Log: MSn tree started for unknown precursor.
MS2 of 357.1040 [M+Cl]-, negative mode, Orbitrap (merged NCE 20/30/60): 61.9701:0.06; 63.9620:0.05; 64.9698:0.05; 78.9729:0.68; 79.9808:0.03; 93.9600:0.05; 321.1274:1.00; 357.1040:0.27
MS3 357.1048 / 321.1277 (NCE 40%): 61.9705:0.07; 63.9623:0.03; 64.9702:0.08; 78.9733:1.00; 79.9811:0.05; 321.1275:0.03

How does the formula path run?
C16H22ClN2O3S-, minus ClH gives C16H21N2O3S-
What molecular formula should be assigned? C16H22N2O3S
What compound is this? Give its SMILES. S(N)(=O)(=O)Cc1cccc(C(=O)NC2CC23CCCCC3)c1
